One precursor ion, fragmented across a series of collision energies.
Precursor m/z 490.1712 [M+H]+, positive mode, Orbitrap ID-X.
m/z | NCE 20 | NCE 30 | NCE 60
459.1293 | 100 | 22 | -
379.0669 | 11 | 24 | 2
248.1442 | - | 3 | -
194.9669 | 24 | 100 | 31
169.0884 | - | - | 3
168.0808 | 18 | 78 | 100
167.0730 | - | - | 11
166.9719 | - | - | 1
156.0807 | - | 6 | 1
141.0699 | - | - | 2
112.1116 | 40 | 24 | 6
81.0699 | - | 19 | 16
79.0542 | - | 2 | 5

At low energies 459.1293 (C27H24ClN2OS+) dominates the spectrum; 168.0808 (C12H10N+) does so at high energies.
{"fragments": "459.1293 C27H24ClN2OS+, 379.0669 C21H16ClN2OS+, 194.9669 C9H4ClOS+, 168.0808 C12H10N+, 167.0730 C12H9N+, 112.1116 C7H14N+, 81.0699 C6H9+", "formula": "C28H28ClN3OS", "smiles": "CNC1CCC(N(Cc2cccc(-c3ccncc3)c2)C(=O)c2sc3ccccc3c2Cl)CC1"}
